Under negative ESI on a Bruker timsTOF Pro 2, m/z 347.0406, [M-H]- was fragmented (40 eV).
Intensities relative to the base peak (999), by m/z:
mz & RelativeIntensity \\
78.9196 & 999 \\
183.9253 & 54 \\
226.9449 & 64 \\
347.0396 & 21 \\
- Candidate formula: C16H17BrN2O2
- Putative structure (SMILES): O=c1c(Br)cc(NC(=O)C(C)(C)c2ccccc2)cn1C
- What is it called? N-(5-bromo-1-methyl-6-oxo-1,6-dihydropyridin-3-yl)-2-methyl-2-phenylpropanamide
